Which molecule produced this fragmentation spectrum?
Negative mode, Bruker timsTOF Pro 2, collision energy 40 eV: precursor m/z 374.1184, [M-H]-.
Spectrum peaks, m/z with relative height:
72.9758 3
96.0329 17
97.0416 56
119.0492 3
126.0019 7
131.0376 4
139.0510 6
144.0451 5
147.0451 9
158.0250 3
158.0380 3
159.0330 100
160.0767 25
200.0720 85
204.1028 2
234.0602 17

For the [M-H]- case the neutral comes to 374.1184 + 1.0073 = 375.1257 Da.
Within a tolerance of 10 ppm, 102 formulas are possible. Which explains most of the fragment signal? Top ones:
C11H21N9O2S2 -0.8 ppm, 100%
C18H21N3O4S +1.1 ppm, 100%
C15H22FN3O5S -2.0 ppm, 100%
C16H26NO5PS -3.3 ppm, 100%
Explained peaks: C18H21N3O4S ties C11H21N9O2S2. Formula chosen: C18H21N3O4S (+1.1 ppm, RDBE 10).
How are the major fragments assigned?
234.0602 C12H12NO2S-, loss of C6H8N2O2
160.0767 C10H10NO-, loss of C8H10N2O3S
159.0330 C9H5NO2-, loss of C9H15N2O2S
147.0451 C9H7O2-, loss of C9H13N3O2S
139.0510 C6H7N2O2-, loss of C12H13NO2S
131.0376 C8H5NO-, loss of C10H15N2O3S
126.0019 C5H4NOS-, loss of C13H16N2O3
97.0416 C4H5N2O-, loss of C14H15NO3S
96.0329 C4H4N2O-, loss of C14H16NO3S
Suggested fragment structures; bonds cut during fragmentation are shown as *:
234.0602 *SCC(=O)N(Cc1cccc(O)c1)C1CC1
160.0767 *N(Cc1cccc(O)c1)C1CC1
139.0510 *CC(=O)Nc1cc(C)on1
126.0019 *SCC(=O)N(*)C1CC1
Best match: Cc1cc(NC(=O)CSCC(=O)N(Cc2cccc(O)c2)C2CC2)no1 [C18H21N3O4S]
